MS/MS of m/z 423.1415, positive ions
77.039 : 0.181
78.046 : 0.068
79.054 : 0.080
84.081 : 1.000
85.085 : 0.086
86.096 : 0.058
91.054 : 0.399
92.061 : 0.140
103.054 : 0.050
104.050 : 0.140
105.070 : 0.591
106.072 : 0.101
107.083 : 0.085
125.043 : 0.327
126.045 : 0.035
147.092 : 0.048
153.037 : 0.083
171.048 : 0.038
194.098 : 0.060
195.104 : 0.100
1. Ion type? [M+H]+
2. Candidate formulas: C20H26N2O4S2 (+2.0 ppm), C10H24F2N8O4S2 (+2.9 ppm), C14H21F6N4O2P (+8.5 ppm); 219 CHNOPSFCl formulas within 10 ppm
3. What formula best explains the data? C20H26N2O4S2
4. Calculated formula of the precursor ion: C20H27N2O4S2+
5. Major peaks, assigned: 105.070 C8H9+, 91.054 C7H7+, 84.081 C5H10N+
6. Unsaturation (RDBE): 9
7. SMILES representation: c1cc(C)cc(C)c1S(=O)(=O)Nc1cc(S(=O)(=O)N2CCCCC2)ccc1C
8. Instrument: Bruker timsTOF Pro 2
9. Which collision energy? 60 eV
10. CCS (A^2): 195.0
